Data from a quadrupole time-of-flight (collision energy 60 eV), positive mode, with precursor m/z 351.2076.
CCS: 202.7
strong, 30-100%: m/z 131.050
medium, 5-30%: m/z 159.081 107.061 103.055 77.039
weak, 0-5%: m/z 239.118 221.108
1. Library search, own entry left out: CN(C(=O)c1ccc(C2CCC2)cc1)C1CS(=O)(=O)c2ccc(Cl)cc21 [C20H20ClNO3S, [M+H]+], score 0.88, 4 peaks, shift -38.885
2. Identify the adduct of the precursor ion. [M+H]+
3. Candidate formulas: C14H28ClFN6O (+1.7 ppm), C22H26N2O2 (+2.6 ppm), C16H28F2N2O4 (-4.0 ppm), C17H24F2N6 (-7.8 ppm); 32 CHNOPSFCl formulas within 10 ppm
4. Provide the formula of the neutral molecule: C22H26N2O2
5. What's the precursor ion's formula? C22H27N2O2+
6. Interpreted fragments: 159.081 C11H11O+, 131.050 C9H7O+, 107.061 C6H7N2+, 103.055 C8H7+, 77.039 C6H5+
7. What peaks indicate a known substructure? 77.039 = phenyl
8. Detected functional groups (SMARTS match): amide, aniline nitrogen, benzene ring
9. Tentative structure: O=C(Nc1ccc(NC2CCOCC2)cc1)c1ccc(C2CCC2)cc1
10. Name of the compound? 4-cyclobutyl-N-{4-[(oxan-4-yl)amino]phenyl}benzamide
